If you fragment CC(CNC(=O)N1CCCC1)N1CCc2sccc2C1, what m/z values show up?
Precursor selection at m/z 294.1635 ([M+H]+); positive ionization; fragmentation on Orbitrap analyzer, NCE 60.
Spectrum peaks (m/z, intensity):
    98.060 (100) C5H8NO+
    55.054 (47) C4H7+
    113.071 (35) C5H9N2O+
    155.118 (33) C8H15N2O+
    72.081 (23) C4H10N+
    84.044 (7) C4H6NO+
    70.065 (6) C4H8N+
    56.013 (5) C2H2NO+
